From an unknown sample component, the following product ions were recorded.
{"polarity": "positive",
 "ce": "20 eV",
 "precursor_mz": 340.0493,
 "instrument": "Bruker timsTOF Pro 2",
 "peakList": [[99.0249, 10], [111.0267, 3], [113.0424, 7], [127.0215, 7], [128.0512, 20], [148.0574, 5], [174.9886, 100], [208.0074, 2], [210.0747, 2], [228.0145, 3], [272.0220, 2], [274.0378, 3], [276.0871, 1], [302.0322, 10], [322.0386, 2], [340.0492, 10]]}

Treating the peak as [M+H]+ leaves a neutral of 340.0493 - 1.0073 = 339.0420 Da.
Note: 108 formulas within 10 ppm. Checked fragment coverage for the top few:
C11H13F3N3O2PS +0.6 ppm, 100%
C11H14FNO8S -1.2 ppm, 100%
C10H9F4N5O2S +2.1 ppm, 100%
C12H15F2NO4S2 +2.9 ppm, 100%
Peak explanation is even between C12H15F2NO4S2 and C11H14FNO8S. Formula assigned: C12H15F2NO4S2 (+2.9 ppm, RDBE 5).
Explained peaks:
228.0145 C9H10NO2S2+, loss of C3H6F2O2
174.9886 C6H7O2S2+, loss of C6H9F2NO2
148.0574 C6H8F2NO+, loss of C6H8O3S2
128.0512 C6H7FNO+, loss of C6H9FO3S2
113.0424 C6H9S+, loss of C6H7F2NO4S
Substructures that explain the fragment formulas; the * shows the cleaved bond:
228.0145 *CCN(C*)S(=O)(=O)c1sc(C)cc1C
174.9886 *S(=O)(=O)c1sc(C)cc1C
148.0574 *C(=O)C1CN(*)CCC1(F)F
113.0424 *c1sc(C)cc1C
Best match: Cc1cc(C)c(S(=O)(=O)N2CCC(F)(F)C(C(=O)O)C2)s1 [C12H15F2NO4S2]
